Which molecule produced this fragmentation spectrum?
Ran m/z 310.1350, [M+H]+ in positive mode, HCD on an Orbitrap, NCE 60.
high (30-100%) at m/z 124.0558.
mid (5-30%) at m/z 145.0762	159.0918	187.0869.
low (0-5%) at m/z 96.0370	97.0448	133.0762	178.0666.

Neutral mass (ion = [M+H]+): 310.1350 - 1.0073 = 309.1277 Da.
16 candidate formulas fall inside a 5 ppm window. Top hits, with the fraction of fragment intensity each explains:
C18H16FN3O -0.1 ppm, 100%
C8H14F3N9O +1.2 ppm, 100%
C15H17F2N3O2 -3.8 ppm, 100%
Coverage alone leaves C18H16FN3O and C8H14F3N9O tied. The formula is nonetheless C18H16FN3O (-0.1 ppm, RDBE 12).
Subformula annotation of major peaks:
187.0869 C11H11N2O+, loss of C7H6FN
159.0918 C10H11N2+, loss of C8H6FNO
145.0762 C9H9N2+, loss of C9H8FNO
124.0558 C7H7FN+, loss of C11H10N2O
97.0448 C6H6F+, loss of C12H11N3O
Give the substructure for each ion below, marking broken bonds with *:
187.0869 *C(=O)CC(*)c1nc2ccccc2n1C
145.0762 *C(*)c1nc2ccccc2n1C
124.0558 *CN(*)c1ccc(F)cc1
97.0448 *c1ccc(F)cc1
We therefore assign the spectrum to Cn1c(C2CC(=O)N(c3ccc(F)cc3)C2)nc2ccccc21, a compound of formula C18H16FN3O.
